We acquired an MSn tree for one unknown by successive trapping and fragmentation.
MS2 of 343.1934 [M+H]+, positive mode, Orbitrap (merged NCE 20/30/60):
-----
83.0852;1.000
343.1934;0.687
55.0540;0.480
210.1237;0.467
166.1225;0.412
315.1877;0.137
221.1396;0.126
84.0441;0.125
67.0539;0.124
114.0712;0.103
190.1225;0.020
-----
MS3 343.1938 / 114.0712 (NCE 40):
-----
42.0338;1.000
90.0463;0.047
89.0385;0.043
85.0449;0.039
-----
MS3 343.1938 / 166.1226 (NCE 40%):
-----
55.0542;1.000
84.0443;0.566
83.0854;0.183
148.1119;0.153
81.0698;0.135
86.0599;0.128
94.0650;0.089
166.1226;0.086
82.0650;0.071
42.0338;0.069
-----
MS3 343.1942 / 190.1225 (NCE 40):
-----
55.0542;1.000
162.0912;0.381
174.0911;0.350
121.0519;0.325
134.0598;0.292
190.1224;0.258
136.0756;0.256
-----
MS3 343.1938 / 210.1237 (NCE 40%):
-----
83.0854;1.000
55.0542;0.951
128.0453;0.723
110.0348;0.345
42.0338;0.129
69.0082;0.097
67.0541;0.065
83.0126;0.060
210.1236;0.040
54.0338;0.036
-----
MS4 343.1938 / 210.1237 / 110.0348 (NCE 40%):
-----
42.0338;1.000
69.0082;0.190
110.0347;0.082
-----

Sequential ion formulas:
C16H25F2N4O2+, minus C10H16FN3O2 gives C6H9FN+
formula	C16H24F2N4O2
smiles	Cc1c(C(=O)N2CCC(F)(F)C(CO)C2)nnn1CC1CCCC1
